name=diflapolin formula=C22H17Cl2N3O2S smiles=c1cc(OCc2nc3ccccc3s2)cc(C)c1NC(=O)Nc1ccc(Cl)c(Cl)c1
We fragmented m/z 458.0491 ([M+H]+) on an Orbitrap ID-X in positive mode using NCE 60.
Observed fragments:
++ 5-30% | 122.060 [C7H8NO+] 44.979 119.085 254.053 104.049 [C7H6N+] 107.085
+++ 30-100% | 148.022 [C8H6NS+] 149.029 [C8H7NS+]
